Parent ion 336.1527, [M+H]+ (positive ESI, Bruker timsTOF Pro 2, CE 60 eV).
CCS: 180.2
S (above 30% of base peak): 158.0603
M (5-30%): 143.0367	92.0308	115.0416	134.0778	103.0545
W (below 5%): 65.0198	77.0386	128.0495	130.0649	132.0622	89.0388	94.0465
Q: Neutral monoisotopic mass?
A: 335.1445
Q: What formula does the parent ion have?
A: C17H20F2N3O2+
Q: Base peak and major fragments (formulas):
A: 158.0603 C10H8NO+, 143.0367 C9H5NO+, 92.0308 C3H4F2N+
Q: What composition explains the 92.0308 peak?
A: C3H4F2N+
Q: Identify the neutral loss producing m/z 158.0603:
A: C7H12F2N2O
Q: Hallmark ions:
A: 77.0386 = phenyl
Q: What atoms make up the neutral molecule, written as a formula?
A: C17H19F2N3O2
Q: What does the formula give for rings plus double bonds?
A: 9
Q: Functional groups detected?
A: amide; methoxy; tertiary amine; benzene ring; pyridine; pyrrolidine
Q: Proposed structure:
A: COc1ccc2nc(C(=O)NC3CCN(CC(F)F)C3)ccc2c1
